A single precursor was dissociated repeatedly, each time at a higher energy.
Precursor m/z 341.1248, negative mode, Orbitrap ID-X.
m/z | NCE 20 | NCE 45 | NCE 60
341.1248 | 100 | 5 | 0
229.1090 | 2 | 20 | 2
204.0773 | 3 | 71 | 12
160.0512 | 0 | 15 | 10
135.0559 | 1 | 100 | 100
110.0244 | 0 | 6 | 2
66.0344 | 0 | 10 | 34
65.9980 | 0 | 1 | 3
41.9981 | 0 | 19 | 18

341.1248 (C17H17N4O4-) is most intense at low collision energy but is overtaken by 135.0559 (C7H7N2O-) at high collision energy.
Precursor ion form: [M-H]-
Formula: C17H18N4O4
Deduced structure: O=C(c1ccoc1)N1CCN(C(=O)c2cc(=O)[nH]c(C3CC3)n2)CC1
